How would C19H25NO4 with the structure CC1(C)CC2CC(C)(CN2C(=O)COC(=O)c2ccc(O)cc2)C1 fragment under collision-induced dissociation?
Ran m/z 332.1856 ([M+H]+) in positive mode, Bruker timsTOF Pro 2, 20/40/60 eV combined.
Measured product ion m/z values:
**INTENSE (30-100%)** 121.0287 [C7H5O2+],212.1652 [C12H22NO2+]
**MODERATE (5-30%)** 332.1859 [C19H26NO4+],93.0336 [C6H5O+]
**FAINT (0-5%)** 95.0855 [C7H11+],65.0386 [C5H5+],137.1329 [C10H17+],81.0699 [C6H9+]
